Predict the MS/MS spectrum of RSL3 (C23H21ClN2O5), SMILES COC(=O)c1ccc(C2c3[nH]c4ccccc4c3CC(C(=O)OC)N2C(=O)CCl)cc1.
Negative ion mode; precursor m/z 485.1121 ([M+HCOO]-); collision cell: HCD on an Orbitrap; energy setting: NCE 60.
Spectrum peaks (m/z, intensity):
DOMINANT: [216.0816 [C16H10N-], 217.0893 [C16H11N-]]
INTERMEDIATE: [220.0764 [C15H10NO-], 261.0788 [C14H14ClN2O-], 274.0868 [C18H12NO2-], 276.1022 [C18H14NO2-]]
MINOR: [215.0738 [C16H9N-], 248.0711 [C16H10NO2-], 249.0790 [C13H14ClN2O-], 260.0711 [C17H10NO2-]]
